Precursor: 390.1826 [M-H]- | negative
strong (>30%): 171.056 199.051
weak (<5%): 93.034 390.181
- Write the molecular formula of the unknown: C23H25N3O3
- Report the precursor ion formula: C23H24N3O3-
- Identify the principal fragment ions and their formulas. 199.051 C11H7N2O2-, 171.056 C10H7N2O-
- Which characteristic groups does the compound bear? amide, benzene ring, piperidine, pyrimidine
- 2D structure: O=C(CCc1nc2ccccc2c(=O)[nH]1)N1CCC(COc2ccccc2)CC1
- Instrument: Bruker timsTOF Pro 2
- Collision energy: 40 eV
- CCS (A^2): 195.3
